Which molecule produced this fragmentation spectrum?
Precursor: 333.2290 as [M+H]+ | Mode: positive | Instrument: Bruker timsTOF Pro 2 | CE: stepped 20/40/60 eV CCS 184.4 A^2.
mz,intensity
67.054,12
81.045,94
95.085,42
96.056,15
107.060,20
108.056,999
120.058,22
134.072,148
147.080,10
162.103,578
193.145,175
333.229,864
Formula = C18H28N4O2
Smiles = CN(C(=O)C(O)C1CCCCC1)C1CCN(c2cccnn2)CC1
